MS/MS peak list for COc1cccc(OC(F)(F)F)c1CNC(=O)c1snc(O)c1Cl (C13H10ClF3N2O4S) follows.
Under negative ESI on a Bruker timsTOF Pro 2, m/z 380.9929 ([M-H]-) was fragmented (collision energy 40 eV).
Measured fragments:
-----
380.993[1.000] <C13H9ClF3N2O4S->
132.939[0.857] <C3ClNOS->
90.942[0.389]
158.943[0.298] <C4ClN2OS->
84.991[0.288] <CF3O->
244.005[0.222]
104.944[0.220] <C2ClNS->
202.010[0.107]
-----
